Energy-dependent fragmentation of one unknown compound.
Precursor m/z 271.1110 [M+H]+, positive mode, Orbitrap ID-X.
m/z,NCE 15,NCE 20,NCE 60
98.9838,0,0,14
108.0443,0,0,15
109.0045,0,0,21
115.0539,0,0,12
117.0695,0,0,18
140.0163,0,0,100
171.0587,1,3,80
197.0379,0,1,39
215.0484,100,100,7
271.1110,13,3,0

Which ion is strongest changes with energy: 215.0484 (C8H11N2O3S+) at the low end, 140.0163 (C6H6NOS+) at the high end.
- Annotate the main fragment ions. 215.0484 C8H11N2O3S+, 197.0379 C8H9N2O2S+, 171.0587 C7H11N2OS+, 140.0163 C6H6NOS+, 108.0443 C6H6NO+
- Assigned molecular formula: C12H18N2O3S
- Structure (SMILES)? CC(C)(C)OC(=O)Nc1ccc(S(C)(=N)=O)cc1
